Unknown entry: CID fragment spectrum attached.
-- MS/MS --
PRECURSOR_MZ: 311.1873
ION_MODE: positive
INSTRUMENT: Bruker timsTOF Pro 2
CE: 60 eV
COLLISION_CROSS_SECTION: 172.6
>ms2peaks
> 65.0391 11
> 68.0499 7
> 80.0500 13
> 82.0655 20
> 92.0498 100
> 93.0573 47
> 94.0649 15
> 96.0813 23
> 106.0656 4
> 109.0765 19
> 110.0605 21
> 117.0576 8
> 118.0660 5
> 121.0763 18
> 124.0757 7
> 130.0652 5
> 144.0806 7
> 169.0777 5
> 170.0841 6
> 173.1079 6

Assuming [M+H]+, subtracting the adduct gives 311.1873 - 1.0073 = 310.1800 Da for the neutral.
Note: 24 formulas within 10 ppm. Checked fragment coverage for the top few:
C15H23FN4O2 -1.5 ppm, 98%
C18H22N4O +2.1 ppm, 100%
C16H27N2O2P -3.2 ppm, 98%
C15H26N4OS -8.7 ppm, 97%
Most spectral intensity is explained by C18H22N4O; it sits at +2.1 ppm with RDBE 10.
Fragment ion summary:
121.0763 C7H9N2+, loss of C11H14N2O
110.0605 C6H8NO+, loss of C12H15N3
109.0765 C6H9N2+, loss of C12H14N2O
96.0813 C6H10N+, loss of C12H13N3O
93.0573 C6H7N+, loss of C12H16N3O
92.0498 C6H6N+, loss of C12H17N3O
82.0655 C5H8N+, loss of C13H15N3O
Possible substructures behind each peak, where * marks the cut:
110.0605 *C(=O)C1CCN(*)CC1
109.0765 *Nc1cccc(C)n1
96.0813 *CN1CCC(*)CC1
82.0655 *C1CCN(*)CC1
The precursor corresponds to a C18H22N4O species with structure Cc1cccc(NC(=O)C2CCN(Cc3ccccn3)CC2)n1.
